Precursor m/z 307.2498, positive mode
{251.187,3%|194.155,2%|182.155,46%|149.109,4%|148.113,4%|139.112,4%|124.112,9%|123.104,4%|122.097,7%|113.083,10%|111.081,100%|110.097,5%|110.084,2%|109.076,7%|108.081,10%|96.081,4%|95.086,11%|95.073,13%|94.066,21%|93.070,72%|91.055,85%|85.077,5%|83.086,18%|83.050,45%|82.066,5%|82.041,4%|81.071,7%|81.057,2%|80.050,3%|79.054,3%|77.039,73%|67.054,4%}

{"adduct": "[M+H]+", "candidate_formulas": "C17H30N4O (+1.8 ppm), C15H35N2O2P (-3.6 ppm), C16H35ClN2O (-4.1 ppm), C10H27FN10 (+6.9 ppm), C14H34N4OS (-9.2 ppm); 7 CHNOPSFCl formulas within 10 ppm", "formula": "C17H30N4O", "groups": "tertiary amine", "smiles": "CCOC1CC(N(C)Cc2cn(C(C)(C)C)nn2)C12CCC2", "name": "N-[(1-tert-butyl-1H-1,2,3-triazol-4-yl)methyl]-3-ethoxy-N-methylspiro[3.3]heptan-1-amine", "instrument": "Bruker timsTOF Pro 2", "collision_energy": "40 eV", "ccs": "179.8"}
